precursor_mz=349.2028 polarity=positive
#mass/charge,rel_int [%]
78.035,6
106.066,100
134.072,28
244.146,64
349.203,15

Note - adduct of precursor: [M+H]+. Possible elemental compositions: C21H24N4O (+1.5 ppm), C18H30F2O2S (+5.9 ppm), C18H34ClO2P (-8.5 ppm); 35 CHNOPSFCl formulas within 10 ppm. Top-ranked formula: C21H24N4O. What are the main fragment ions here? 244.146 C14H18N3O+, 134.072 C7H8N3+, 106.066 C7H8N+, 78.035 C5H4N+. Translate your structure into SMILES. O=C(CCC1CCC1)Nc1nc2ccccc2n1CCc1ccccn1. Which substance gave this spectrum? 3-cyclobutyl-N-{1-[2-(pyridin-2-yl)ethyl]-1H-1,3-benzodiazol-2-yl}propanamide. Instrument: Bruker timsTOF Pro 2. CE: stepped 20/40/60 eV. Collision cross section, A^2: 187.0.
